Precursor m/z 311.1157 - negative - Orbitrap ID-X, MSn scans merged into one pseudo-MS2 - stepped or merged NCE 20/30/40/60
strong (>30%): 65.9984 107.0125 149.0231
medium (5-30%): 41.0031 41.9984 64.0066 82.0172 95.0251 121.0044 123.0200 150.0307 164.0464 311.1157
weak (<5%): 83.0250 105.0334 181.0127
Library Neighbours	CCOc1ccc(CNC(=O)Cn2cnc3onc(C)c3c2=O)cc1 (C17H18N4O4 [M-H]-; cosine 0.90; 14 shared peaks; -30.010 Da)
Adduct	[M-H]-
Formula	C16H16N4O3
Fragments	150.0307 C6H4N3O2-; 149.0231 C6H3N3O2-; 121.0044 C5HN2O2-; 107.0125 C4HN3O-; 41.0031 C2HO-
Groups	amide; benzene ring; pyrimidine
Name	N-(2,6-DIMETHYLPHENYL)-2-{3-METHYL-4-OXO-4H,5H-[1,2]OXAZOLO[5,4-D]PYRIMIDIN-5-YL}ACETAMIDE
Smiles	Cc1cccc(C)c1NC(=O)Cn1cnc2onc(C)c2c1=O
